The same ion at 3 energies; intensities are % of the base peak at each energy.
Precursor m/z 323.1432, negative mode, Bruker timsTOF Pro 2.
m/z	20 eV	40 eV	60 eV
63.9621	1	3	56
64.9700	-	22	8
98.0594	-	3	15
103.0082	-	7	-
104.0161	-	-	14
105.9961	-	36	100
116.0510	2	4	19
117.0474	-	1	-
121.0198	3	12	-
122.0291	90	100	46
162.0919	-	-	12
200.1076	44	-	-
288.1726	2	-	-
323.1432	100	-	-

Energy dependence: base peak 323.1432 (C16H23N2O3S-) at low CE -> 105.9961 (C2H4NO2S-) at high CE.
Adduct	[M-H]-
Fragments	200.1076 C13H14NO-, 162.0919 C10H12NO-, 122.0291 C3H8NO2S-, 121.0198 C3H7NO2S-, 116.0510 C8H6N-, 105.9961 C2H4NO2S-, 104.0161 C3H6NOS-, 98.0594 C5H8NO-
Formula	C16H24N2O3S
Smiles	CC(C)NS(=O)(=O)Cc1ccccc1CNC(=O)C1CCC1
Name	N-[(2-{[(propan-2-yl)sulfamoyl]methyl}phenyl)methyl]cyclobutanecarboxamide
